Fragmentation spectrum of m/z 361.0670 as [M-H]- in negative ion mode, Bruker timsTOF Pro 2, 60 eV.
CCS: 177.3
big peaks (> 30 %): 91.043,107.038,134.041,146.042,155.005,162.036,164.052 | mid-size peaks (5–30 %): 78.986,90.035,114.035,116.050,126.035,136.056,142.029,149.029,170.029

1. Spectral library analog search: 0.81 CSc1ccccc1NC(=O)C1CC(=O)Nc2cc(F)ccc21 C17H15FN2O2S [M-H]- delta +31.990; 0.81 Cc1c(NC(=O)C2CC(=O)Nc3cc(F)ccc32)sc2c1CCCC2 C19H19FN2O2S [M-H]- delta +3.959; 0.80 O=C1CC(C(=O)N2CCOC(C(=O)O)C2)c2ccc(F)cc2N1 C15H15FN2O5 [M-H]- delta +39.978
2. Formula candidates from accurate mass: C16H13F2N4O2P (-0.4 ppm), C17H15FN2O4S (+1.7 ppm), C15H17F2O6P (+3.3 ppm), C22H15FO2S (-9.4 ppm); 142 CHNOPSFCl formulas within 10 ppm
3. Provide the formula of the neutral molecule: C17H15FN2O4S
4. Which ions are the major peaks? 164.052 C9H7FNO-; 162.036 C9H5FNO-; 155.005 C6H5NO2S-; 146.042 C9H5FN-; 136.056 C8H7FN-; 134.041 C8H5FN-; 126.035 C9H4N-; 91.043 C6H5N-
5. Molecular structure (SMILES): O=C1CC(C(=O)Nc2ccccc2S(C)(=O)=O)c2ccc(F)cc2N1
